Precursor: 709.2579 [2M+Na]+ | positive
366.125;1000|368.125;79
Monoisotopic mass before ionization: 343.1354. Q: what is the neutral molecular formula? C18H21N3O2S. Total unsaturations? 10. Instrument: Bruker timsTOF Pro 2. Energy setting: stepped 20/40/60 eV. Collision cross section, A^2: 262.6.
